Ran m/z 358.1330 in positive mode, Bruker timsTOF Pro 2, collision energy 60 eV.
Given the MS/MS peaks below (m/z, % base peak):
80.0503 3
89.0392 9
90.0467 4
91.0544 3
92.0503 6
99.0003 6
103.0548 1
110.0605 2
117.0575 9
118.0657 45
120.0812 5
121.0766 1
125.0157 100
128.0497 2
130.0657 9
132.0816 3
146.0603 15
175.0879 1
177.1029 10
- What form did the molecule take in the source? [M+H]+
- Uncharged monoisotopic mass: 357.1244
- Are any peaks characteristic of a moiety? 125.0157 = chlorobenzyl, 91.0544 = benzyl/tropylium
- What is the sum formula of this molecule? C19H20ClN3O2
- Annotated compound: 2-(2-chlorophenyl)-N-{[(2R,3S)-1-methyl-5-oxo-2-(pyridin-3-yl)pyrrolidin-3-yl]methyl}acetamide
- Which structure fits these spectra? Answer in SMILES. CN1C(=O)CC(CNC(=O)Cc2ccccc2Cl)C1c1cccnc1
